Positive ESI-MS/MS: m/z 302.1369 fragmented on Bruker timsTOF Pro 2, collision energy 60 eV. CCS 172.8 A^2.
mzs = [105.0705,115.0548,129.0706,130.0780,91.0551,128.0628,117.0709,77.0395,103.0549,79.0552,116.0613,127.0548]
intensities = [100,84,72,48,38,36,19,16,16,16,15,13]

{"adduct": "[M+H]+", "formula": "C15H18F3NO2", "smiles": "Cc1ccccc1C1CC(NC(=O)COCC(F)(F)F)C1"}
